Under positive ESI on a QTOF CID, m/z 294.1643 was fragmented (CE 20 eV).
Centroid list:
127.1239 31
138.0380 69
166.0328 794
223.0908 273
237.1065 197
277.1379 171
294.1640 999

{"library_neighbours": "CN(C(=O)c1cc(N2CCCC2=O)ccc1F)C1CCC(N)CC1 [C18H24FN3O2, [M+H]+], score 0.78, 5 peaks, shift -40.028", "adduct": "[M+H]+", "formula": "C15H23N3OS", "fragments": "237.1065 C12H17N2OS+, 223.0908 C11H15N2OS+, 166.0328 C8H8NOS+", "smiles": "CCC1CN(C(=O)c2cnc(CC3CC3)s2)CC(C)N1"}
